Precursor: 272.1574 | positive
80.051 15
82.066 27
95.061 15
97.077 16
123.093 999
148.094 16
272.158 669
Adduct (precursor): [M+H]+. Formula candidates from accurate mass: C8H17N9O2 (-1.5 ppm), C13H19F2N3O (+1.9 ppm), C16H18FN3 (+6.1 ppm), C13H22FN3S (-6.4 ppm), C7H22ClN7O2 (-8.2 ppm); 11 CHNOPSFCl formulas within 10 ppm. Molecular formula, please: C13H19F2N3O. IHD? 5. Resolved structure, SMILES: c1c(C)nn(C(C)C(=O)N(CC(F)F)C2CC2)c1C. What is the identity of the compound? N-cyclopropyl-N-(2,2-difluoroethyl)-2-(3,5-dimethyl-1H-pyrazol-1-yl)propanamide. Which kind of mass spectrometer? Bruker timsTOF Pro 2. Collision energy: 20/40/60 eV combined. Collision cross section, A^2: 156.7.
